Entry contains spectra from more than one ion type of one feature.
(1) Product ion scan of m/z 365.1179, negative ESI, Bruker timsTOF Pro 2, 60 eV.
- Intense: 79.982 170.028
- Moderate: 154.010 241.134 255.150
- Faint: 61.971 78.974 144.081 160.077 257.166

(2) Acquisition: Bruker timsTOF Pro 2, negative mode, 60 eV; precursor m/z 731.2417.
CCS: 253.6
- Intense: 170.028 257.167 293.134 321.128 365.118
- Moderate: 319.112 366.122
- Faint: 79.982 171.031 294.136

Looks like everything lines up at 366.1252 from 365.1179 as [M-H]-; 366.1245 from 731.2417 as [2M-H]- neutral.
1. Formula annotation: C17H22N2O5S
2. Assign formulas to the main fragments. from the [M-H]- precursor, 170.028 C7H8NO2S-; 160.077 C10H10NO-; 154.010 C7H6O2S-; 79.982 H2NO2S-; 78.974 HNO2S-
3. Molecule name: 1-(3-methyl-4-sulfamoylbenzoyl)-octahydro-1H-indole-2-carboxylic acid
4. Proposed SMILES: Cc1cc(C(=O)N2C(C(=O)O)CC3CCCCC32)ccc1S(N)(=O)=O
